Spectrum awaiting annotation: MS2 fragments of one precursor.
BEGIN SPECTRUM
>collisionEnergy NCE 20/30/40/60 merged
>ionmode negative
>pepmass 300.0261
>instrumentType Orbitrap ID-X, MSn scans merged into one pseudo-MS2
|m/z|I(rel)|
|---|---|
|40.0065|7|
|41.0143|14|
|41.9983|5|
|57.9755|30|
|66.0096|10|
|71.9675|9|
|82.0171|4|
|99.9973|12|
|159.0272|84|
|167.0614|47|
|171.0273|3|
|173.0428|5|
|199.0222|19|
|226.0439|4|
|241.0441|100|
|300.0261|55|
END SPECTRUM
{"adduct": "[M-H]-", "neutral_mass": "301.0344", "fragments": "199.0222 C12H7OS-; 173.0428 C11H9S-; 159.0272 C10H7S-; 99.9973 C2H2N3S-; 71.9675 C2OS-; 57.9755 CNS-; 41.9983 CNO-", "diagnostic_ions": "41.9983 = cyanate", "formula": "C14H11N3OS2", "rdbe": "11", "groups": "amide; thioether; benzene ring", "smiles": "O=C(CSc1ccc2ccccc2c1)Nc1nncs1"}
